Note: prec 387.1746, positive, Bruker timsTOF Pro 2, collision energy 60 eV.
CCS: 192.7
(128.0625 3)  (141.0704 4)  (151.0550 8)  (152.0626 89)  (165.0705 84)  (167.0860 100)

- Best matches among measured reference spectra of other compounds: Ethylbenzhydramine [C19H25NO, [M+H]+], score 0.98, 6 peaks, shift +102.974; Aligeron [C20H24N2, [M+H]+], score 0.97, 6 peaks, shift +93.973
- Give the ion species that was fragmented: [M+H]+
- Monoisotopic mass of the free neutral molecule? 386.1664
- Molecular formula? C21H26N2O3S
- Top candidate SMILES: O=S1(=O)CC(O)C(N2CCN(C(c3ccccc3)c3ccccc3)CC2)C1
